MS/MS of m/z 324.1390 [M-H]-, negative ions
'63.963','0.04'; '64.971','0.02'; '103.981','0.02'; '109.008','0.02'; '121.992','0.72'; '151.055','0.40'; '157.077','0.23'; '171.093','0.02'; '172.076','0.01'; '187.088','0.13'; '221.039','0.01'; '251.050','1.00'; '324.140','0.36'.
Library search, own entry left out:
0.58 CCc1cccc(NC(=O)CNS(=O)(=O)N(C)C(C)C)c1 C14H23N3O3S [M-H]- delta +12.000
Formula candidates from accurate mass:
C15H23N3O3S (+0.8 ppm), C13H25FNO5P (+2.6 ppm), C12H24FN3O4S (-2.7 ppm), C12H21F2N3O5 (+4.1 ppm), C7H19F4N7O3 (-7.0 ppm); 36 CHNOPSFCl formulas within 10 ppm
Molecular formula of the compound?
C15H23N3O3S
For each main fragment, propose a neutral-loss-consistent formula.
251.050 C11H11N2O3S-; 187.088 C11H11N2O-; 157.077 C10H9N2-; 151.055 C4H11N2O2S-; 121.992 C2H4NO3S-
RDBE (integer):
6
Deduced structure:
CC(C)N(C)S(=O)(=O)NC(CO)Cc1c[nH]c2ccccc12
MS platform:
Bruker timsTOF Pro 2
Energy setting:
20 eV
CCS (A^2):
178.1
